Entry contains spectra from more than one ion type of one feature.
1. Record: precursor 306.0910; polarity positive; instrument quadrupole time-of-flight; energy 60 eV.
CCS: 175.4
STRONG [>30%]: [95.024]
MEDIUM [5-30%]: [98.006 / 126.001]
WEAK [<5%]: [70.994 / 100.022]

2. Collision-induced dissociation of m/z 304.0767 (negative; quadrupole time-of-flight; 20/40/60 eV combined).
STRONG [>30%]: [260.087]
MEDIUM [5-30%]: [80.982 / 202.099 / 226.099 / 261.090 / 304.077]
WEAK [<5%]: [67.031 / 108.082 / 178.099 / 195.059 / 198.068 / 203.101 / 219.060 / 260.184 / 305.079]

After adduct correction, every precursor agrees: 305.0837 from 306.0910 as [M+H]+; 305.0840 from 304.0767 as [M-H]-.
formula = C14H15N3O3S
fragments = from the [M-H]- precursor, 260.087 C13H14N3OS-; 80.982 C4HS-
smiles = O=C(O)c1csc(NC(=O)c2ccnn2CC2CCC2)c1
